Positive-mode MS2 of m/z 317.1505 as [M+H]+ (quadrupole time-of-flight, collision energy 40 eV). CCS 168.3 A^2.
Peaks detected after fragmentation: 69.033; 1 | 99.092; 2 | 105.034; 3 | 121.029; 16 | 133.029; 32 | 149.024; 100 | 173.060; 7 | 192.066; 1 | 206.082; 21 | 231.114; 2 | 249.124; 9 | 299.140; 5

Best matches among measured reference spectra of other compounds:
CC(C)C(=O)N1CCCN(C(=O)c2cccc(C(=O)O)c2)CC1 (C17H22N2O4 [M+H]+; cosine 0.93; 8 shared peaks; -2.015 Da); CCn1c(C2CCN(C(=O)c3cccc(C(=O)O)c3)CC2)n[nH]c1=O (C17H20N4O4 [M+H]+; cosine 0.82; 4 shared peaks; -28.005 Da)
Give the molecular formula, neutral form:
C17H20N2O4
Q: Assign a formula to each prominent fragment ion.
249.124 C13H17N2O3+; 206.082 C11H12NO3+; 149.024 C8H5O3+; 133.029 C8H5O2+; 121.029 C7H5O2+
Identify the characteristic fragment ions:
105.034 = benzoyl
Proposed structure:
O=C(O)c1cccc(C(=O)N2CCCN(C(=O)C3CC3)CC2)c1
